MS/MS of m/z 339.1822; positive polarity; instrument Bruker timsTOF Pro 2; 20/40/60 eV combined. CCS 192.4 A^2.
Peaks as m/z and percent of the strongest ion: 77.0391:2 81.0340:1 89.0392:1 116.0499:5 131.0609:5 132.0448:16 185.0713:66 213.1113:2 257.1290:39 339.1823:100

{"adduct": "[M+H]+", "formula": "C19H22N4O2", "smiles": "o1nc(-c2cccc(Cn3ccnc3C)c2)nc1C1CC(OCC)C1"}
